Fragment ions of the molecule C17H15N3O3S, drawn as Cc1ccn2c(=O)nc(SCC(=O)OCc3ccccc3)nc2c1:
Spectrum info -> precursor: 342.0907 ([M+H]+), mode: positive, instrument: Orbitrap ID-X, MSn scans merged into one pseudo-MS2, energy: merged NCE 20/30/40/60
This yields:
Tall | 91.0540 [C7H7+]	65.0385
Medium | 342.0902 [C17H16N3O3S+]	234.0332 [C10H8N3O2S+]	63.0228	51.0229
Short | 206.0384 [C9H8N3OS+]	110.0598	56.0130	41.0386
